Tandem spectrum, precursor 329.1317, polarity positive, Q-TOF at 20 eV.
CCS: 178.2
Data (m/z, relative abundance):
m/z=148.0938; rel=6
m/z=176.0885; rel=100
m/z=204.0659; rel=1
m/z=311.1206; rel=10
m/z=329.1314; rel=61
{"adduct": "[M+H]+", "neutral_mass": "328.1235", "formula": "C15H18F2N2O4", "fragments": "311.1206 C15H17F2N2O3+; 176.0885 C8H12F2NO+; 148.0938 C7H12F2N+", "smiles": "O=C(O)c1cc(NC(=O)C2CCN(CC(F)F)CC2)ccc1O", "name": "5-[1-(2,2-difluoroethyl)piperidine-4-amido]-2-hydroxybenzoic acid"}
